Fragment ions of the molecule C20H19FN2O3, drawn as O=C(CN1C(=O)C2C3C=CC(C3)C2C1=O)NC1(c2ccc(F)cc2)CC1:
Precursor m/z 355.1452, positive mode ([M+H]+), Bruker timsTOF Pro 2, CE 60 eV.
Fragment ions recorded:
{77.0398, 6} {79.0554, 8} {82.0298, 22} {109.0455, 35} [C7H6F+] {110.0244, 100} {115.0549, 60} {133.0456, 36} [C9H6F+] {135.0612, 36} [C9H8F+] {137.0641, 3} [C8H8FN+] {152.0877, 35} [C9H11FN+]
Ion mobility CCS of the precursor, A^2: 181.6
